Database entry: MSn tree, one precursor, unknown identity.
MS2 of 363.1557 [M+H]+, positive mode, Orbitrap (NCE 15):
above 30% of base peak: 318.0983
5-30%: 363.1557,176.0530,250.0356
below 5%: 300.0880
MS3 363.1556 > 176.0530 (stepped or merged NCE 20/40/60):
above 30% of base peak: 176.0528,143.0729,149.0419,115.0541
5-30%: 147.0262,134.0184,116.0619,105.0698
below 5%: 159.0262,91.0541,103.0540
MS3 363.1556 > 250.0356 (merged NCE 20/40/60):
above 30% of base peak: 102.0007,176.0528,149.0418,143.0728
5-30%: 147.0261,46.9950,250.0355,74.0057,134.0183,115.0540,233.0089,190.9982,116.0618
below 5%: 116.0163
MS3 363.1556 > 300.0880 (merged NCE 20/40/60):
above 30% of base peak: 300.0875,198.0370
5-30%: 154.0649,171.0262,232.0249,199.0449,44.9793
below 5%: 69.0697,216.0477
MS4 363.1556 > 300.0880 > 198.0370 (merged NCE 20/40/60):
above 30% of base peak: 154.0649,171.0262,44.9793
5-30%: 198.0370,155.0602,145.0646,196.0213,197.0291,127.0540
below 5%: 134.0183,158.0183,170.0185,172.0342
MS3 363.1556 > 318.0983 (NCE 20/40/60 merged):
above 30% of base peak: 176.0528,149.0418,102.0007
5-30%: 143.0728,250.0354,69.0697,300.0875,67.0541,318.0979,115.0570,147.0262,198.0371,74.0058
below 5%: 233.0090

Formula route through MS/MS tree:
C19H27N2OS2+ -(C9H17NOS)-> C10H10NS+
C19H27N2OS2+ -(C7H15N)-> C12H12NOS2+
C19H27N2OS2+ -(C2H9NO)-> C17H18NS2+ -(C5H10S)-> C12H8NS+
C19H27N2OS2+ -(C2H7N)-> C17H20NOS2+
{"formula": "C19H26N2OS2", "smiles": "CN(C)C(CNC(=O)CSC1CCCC1)c1csc2ccccc12", "name": "N-[2-(1-benzothiophen-3-yl)-2-(dimethylamino)ethyl]-2-(cyclopentylsulfanyl)acetamide"}
